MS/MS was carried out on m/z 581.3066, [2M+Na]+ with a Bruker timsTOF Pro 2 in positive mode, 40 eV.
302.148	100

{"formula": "C14H21N3O3", "fragments": "302.148 C14H21N3NaO3+"}
